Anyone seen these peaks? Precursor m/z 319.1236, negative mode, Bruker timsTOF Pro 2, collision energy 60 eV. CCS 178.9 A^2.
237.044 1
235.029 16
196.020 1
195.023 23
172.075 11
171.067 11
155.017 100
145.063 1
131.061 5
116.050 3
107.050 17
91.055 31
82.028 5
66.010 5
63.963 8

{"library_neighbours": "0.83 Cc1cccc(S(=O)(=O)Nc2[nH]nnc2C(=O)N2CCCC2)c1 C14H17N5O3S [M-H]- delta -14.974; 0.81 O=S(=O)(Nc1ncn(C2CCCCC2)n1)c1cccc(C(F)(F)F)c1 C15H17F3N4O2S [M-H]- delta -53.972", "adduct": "[M-H]-", "neutral_mass": "320.1307", "candidate_formulas": "C9H19F3N4O5 (+0.4 ppm), C15H20N4O2S (+0.6 ppm), C14H22ClF5 (-6.7 ppm), C9H20ClF3N6O (-9.5 ppm); 48 CHNOPSFCl formulas within 10 ppm", "formula": "C15H20N4O2S", "fragments": "235.029 C9H7N4O2S-, 155.017 C7H7O2S-, 91.055 C7H7-", "smiles": "Cc1cccc(S(=O)(=O)Nc2ncn(C3CCCCC3)n2)c1", "name": "N-(1-cyclohexyl-1H-1,2,4-triazol-3-yl)-3-methylbenzene-1-sulfonamide"}
